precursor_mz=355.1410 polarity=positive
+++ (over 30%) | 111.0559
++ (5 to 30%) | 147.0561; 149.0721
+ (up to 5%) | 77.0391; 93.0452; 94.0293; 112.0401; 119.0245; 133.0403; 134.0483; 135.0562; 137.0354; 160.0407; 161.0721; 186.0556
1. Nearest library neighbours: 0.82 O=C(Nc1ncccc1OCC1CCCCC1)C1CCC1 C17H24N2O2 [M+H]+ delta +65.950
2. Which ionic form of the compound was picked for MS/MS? [M+H]+
3. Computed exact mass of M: 354.1328
4. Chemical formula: C18H18N4O4
5. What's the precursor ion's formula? C18H19N4O4+
6. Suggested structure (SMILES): c1cc(-c2noc(CCCC(=O)Nc3ccncc3O)n2)ccc1OC
7. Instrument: Bruker timsTOF Pro 2
8. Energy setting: 60 eV
9. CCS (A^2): 180.2
